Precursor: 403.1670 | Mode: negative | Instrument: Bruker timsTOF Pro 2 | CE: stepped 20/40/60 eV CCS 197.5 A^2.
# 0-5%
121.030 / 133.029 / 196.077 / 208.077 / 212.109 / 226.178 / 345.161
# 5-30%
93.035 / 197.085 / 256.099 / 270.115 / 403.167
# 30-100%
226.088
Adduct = [M-H]-
Candidate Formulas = C24H24N2O4 (+1.7 ppm), C29H24O2 (-8.3 ppm), C12H21F5N8O2 (+8.7 ppm), C27H26ClF (+8.8 ppm); 131 CHNOPSFCl formulas within 10 ppm
Formula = C24H24N2O4
Smiles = COc1ccc(C)cc1NC(=O)COc1ccccc1C(=O)NCc1ccccc1
